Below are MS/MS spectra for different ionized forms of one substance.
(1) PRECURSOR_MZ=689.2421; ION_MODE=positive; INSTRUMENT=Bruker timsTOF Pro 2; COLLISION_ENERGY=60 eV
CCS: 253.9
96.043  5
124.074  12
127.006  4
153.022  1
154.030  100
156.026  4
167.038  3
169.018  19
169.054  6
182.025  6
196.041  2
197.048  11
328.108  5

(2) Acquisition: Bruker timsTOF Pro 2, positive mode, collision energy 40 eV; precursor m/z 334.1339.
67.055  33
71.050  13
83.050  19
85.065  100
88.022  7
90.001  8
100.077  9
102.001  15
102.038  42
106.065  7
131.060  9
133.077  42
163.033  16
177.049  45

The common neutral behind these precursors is 333.1264 from 689.2421 as [2M+Na]+, 333.1266 from 334.1339 as [M+H]+.
1. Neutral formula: C15H19N5O2S
2. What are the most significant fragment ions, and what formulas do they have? from the [2M+Na]+ precursor, 197.048 C7H9N4OS+; 182.025 C6H9NNaO2S+; 169.018 C5H5N4OS+; 154.030 C5H9NNaOS+; 124.074 C5H11NNaO+
3. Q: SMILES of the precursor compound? Cc1ccccc1-n1nnnc1SCC(=O)NCC1CCCO1
